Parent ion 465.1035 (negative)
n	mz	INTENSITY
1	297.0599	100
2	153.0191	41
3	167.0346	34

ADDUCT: [M-H]-
FORMULA: C21H22O12
FRAGMENTS: 297.0599 C13H13O8-; 167.0346 C8H7O4-; 153.0191 C7H5O4-
CLASS: Tannins / Hydrolyzable tannins
SMILES: COc1cc(C(=O)O)ccc1OC1OC(COC(=O)c2ccc(O)c(O)c2)C(O)C(O)C1O
INSTRUMENT: Orbitrap ID-X
COLLISION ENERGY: NCE 30
